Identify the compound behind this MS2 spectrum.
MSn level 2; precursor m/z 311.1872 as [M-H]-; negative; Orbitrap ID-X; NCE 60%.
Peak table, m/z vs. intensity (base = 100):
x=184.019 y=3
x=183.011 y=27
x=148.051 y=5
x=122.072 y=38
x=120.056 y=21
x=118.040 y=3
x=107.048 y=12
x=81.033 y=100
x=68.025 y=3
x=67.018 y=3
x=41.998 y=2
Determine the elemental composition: C18H24N4O. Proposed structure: CC(C)CC(NC(=O)C1CCn2ncnc2C1)c1ccccc1.
